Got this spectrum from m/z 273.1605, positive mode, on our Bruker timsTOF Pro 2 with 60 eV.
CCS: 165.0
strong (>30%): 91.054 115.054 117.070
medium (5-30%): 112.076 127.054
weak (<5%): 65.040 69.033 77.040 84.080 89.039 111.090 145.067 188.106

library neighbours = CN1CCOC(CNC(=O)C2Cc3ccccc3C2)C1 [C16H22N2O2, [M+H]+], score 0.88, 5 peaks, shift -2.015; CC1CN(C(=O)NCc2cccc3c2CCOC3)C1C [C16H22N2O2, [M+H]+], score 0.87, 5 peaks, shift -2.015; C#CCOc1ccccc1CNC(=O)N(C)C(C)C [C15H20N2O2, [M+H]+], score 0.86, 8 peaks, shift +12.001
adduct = [M+H-NH3]+
candidate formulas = C16H23N3O2 (+2.6 ppm), C11H23F4N3O (+7.1 ppm), C13H27N3O2S (-9.1 ppm); 10 CHNOPSFCl formulas within 10 ppm
formula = C16H23N3O2
fragments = 127.054 C10H7+, 117.070 C9H9+, 115.054 C9H7+, 112.076 C6H10NO+, 91.054 C7H7+, 69.033 C4H5O+
smiles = CC1(C)C(=O)NCCN1C(=O)CCC(N)c1ccccc1
name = 4-(4-amino-4-phenylbutanoyl)-3,3-dimethylpiperazin-2-one
